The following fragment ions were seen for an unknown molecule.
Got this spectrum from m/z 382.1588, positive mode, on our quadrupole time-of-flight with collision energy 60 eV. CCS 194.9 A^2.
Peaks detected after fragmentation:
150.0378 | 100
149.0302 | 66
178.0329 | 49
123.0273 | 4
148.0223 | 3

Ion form [M+H]+; neutral M computed as 382.1588 - 1.0073 = 381.1515.
Of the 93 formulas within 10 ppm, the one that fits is C21H23N3O2S (+1.1 ppm, RDBE 12).
Interpreting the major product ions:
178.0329 C9H8NOS+, loss of C12H16N2O
150.0378 C8H8NS+, loss of C13H16N2O2
149.0302 C8H7NS+, loss of C13H17N2O2
148.0223 C8H6NS+, loss of C13H18N2O2
Pieces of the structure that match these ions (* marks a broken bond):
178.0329 *Cc1ccc2c(c1)sc(=O)n2C
The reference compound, Cn1c(=O)sc2cc(CN3CCN(C(=O)Cc4ccccc4)CC3)ccc21, has the formula C21H23N3O2S.
